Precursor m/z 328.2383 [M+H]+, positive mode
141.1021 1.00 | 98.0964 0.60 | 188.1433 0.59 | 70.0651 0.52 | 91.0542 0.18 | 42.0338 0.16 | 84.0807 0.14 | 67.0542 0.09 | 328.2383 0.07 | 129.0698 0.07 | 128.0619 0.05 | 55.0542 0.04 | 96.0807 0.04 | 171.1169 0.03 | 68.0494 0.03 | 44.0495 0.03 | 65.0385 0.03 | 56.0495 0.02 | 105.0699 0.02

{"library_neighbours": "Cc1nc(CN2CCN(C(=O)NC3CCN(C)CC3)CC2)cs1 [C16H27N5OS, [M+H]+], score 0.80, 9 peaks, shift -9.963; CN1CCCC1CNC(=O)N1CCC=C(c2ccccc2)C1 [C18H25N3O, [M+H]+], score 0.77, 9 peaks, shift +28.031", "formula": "C20H29N3O", "fragments": "188.1433 C13H18N+; 141.1021 C7H13N2O+; 98.0964 C6H12N+", "smiles": "CN1CCCC(NC(=O)N2C3CCC2CC(c2ccccc2)C3)C1", "instrument": "Orbitrap ID-X, MSn scans merged into one pseudo-MS2", "collision_energy": "NCE 20/30/40/60 merged"}
